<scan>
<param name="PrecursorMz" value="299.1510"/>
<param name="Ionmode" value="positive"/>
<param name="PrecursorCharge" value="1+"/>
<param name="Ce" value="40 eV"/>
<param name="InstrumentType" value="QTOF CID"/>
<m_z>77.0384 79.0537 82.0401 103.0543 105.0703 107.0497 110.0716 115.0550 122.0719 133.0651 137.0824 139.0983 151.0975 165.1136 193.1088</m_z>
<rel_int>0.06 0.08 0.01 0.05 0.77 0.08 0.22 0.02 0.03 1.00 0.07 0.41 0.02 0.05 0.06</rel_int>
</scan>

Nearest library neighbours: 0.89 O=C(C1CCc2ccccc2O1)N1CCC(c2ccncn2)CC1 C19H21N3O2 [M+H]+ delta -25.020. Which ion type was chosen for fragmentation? [M+H]+. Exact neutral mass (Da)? 298.1430. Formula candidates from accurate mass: C13H27FO2S2 (+0.2 ppm), C8H20ClFN8O (+1.5 ppm), C16H18N4O2 (+2.5 ppm), C14H23N2O3P (-3.0 ppm); 29 CHNOPSFCl formulas within 10 ppm. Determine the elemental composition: C16H18N4O2. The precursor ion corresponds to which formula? C16H19N4O2+. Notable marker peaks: 77.0384 = phenyl. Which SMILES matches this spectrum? O=C(C1CCc2ccccc2O1)N1CCC(c2nnc[nH]2)C1. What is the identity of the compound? 3-[1-(3,4-dihydro-2H-1-benzopyran-2-carbonyl)pyrrolidin-3-yl]-4H-1,2,4-triazole.
